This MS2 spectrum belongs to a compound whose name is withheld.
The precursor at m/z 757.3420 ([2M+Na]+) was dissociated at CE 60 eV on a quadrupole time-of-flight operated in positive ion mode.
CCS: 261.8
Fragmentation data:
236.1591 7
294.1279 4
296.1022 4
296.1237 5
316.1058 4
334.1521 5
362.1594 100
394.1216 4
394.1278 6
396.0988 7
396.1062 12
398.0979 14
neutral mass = 367.1757
formula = C18H21N7O2
smiles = Cc1noc(C2CCN(C(=O)C(C)n3nnc(-c4ccccc4)n3)CC2)n1
name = 1-[4-(3-methyl-1,2,4-oxadiazol-5-yl)piperidin-1-yl]-2-(5-phenyl-2H-1,2,3,4-tetrazol-2-yl)propan-1-one
